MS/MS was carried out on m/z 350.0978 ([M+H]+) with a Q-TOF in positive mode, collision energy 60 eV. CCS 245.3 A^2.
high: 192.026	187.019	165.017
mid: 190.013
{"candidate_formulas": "C16H14ClF2N5 (-0.2 ppm), C14H10F3N7O (+1.8 ppm), C16H16FN3O3S (+2.5 ppm), C21H13F2NO2 (-2.6 ppm), C16H13F2N3O4 (+8.9 ppm); 99 CHNOPSFCl formulas within 10 ppm", "formula": "C16H16FN3O3S", "groups": "amide; methoxy; benzene ring; thiophene; aryl fluoride", "smiles": "COCc1c(C(=O)NC(C)c2nc(C)no2)sc2cccc(F)c12"}
